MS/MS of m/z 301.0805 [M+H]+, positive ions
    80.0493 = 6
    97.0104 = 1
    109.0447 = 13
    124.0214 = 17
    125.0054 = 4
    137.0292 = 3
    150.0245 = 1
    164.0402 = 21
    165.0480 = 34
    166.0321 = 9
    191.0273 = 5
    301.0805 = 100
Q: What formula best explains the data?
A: C16H13FN2OS
Q: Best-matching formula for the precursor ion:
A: C16H14FN2OS+
Q: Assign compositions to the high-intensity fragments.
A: 191.0273 C9H7N2OS+; 165.0480 C8H9N2S+; 164.0402 C8H8N2S+; 109.0447 C7H6F+
Q: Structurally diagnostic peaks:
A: 109.0447 = fluorobenzyl
Q: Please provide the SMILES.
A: Cc1nc2ccc(NC(=O)Cc3ccc(F)cc3)cc2s1
Q: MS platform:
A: Orbitrap ID-X
Q: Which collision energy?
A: merged NCE 20/60
